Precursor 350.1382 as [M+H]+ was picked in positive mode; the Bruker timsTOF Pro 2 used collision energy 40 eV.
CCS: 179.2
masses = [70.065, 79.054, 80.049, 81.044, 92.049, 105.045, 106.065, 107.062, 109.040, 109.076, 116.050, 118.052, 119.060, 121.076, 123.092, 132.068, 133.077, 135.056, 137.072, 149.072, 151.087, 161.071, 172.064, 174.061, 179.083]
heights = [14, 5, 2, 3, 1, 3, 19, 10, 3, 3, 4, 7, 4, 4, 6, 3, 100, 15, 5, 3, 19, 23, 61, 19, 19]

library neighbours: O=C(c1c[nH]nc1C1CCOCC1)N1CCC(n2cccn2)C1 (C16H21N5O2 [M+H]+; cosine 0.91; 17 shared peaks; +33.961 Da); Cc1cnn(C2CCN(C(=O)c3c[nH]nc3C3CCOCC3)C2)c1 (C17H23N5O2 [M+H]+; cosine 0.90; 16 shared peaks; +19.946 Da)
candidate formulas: C13H23N3O6S (+0.5 ppm), C16H20ClN5O2 (+1.1 ppm), C12H26F2NO4PS (+6.0 ppm); 68 CHNOPSFCl formulas within 10 ppm
formula: C16H20ClN5O2
fragments: 172.064 C7H11ClN3+, 161.071 C9H9N2O+, 151.087 C8H11N2O+, 135.056 C7H7N2O+, 133.077 C8H9N2+, 118.052 C7H6N2+, 106.065 C7H8N+, 70.065 C4H8N+
diagnostic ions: 70.065 = pyrrolinium (proline/pyrrolidine immonium)
smiles: n1cc(Cl)cn1C1CCN(C(=O)c2c[nH]nc2C2CCOCC2)C1
name: 4-chloro-1-{1-[3-(oxan-4-yl)-1H-pyrazole-4-carbonyl]pyrrolidin-3-yl}-1H-pyrazole
